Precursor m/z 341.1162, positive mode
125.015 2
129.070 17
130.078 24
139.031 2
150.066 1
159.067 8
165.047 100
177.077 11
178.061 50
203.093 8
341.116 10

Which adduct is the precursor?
[M+H]+
What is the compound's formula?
C18H17ClN4O
Major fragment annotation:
203.093 C10H11N4O+, 177.077 C8H9N4O+, 165.047 C10H10Cl+, 130.078 C10H10+, 129.070 C10H9+
Characteristic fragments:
125.015 = chlorobenzyl
Elucidated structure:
Cc1nc2nccc(C(=O)NC3CC(c4ccc(Cl)cc4)C3)c2[nH]1
Instrument:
Orbitrap ID-X
CE:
NCE 30
